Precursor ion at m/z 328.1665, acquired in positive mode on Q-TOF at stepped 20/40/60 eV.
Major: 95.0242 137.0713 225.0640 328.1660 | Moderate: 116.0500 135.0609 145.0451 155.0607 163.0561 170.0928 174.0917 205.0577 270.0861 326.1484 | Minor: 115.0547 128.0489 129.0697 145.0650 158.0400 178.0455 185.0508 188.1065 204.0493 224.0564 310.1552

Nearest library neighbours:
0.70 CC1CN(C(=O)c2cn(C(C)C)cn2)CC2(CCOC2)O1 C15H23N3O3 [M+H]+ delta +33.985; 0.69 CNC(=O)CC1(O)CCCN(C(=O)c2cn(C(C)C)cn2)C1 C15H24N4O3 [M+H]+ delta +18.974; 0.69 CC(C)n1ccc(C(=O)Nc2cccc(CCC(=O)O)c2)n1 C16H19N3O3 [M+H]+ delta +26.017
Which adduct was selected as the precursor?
[M+H]+
Formula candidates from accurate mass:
C12H27Cl2N5O (-0.1 ppm), C18H21N3O3 (+2.8 ppm), C11H18FN9O2 (+7.6 ppm), C18H24ClF2N (+8.2 ppm); 35 CHNOPSFCl formulas within 10 ppm
Which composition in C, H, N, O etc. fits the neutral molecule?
C18H21N3O3
Structural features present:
carboxylic acid; amide; benzene ring; pyrrolidine; pyrazole
Identify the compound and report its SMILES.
CC(C)n1ccc(C(=O)N2CC(C(=O)O)C(c3ccccc3)C2)n1
